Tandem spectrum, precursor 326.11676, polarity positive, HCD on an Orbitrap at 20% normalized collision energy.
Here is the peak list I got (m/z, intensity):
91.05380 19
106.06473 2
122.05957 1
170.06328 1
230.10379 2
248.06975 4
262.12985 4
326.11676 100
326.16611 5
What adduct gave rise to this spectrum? [M+H]+. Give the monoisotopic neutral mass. 325.1094. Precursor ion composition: C17H17ClN5+. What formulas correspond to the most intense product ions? 248.06975 C11H11ClN5+; 91.05380 C7H7+. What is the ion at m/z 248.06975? C11H11ClN5+. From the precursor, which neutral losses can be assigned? C6H6 (benzene) to 248.06975. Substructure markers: 91.05380 = benzyl/tropylium. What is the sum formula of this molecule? C17H16ClN5. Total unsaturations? 12. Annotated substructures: aniline nitrogen; benzene ring; aryl chloride. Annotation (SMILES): Clc1nc(NCc2ccccc2)nc(NCc2ccccc2)n1.
